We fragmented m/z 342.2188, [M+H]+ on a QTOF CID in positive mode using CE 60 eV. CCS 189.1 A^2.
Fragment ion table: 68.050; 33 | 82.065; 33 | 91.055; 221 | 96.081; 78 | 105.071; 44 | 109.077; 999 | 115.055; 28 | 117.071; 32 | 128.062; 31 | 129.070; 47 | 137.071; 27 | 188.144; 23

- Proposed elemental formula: C20H27N3O2
- Proposed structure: Cc1n[nH]c(C)c1CC(=O)N1CCCC(CO)(Cc2ccccc2)C1
- Identified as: 1-[3-benzyl-3-(hydroxymethyl)piperidin-1-yl]-2-(3,5-dimethyl-1H-pyrazol-4-yl)ethan-1-one
